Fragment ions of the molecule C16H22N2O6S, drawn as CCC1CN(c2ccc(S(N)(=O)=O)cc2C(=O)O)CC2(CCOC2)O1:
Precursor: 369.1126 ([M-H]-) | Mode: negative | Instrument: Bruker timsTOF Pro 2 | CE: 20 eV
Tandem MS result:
172.007 19
225.070 5
237.070 3
239.086 5
267.081 3
325.124 100
369.113 8
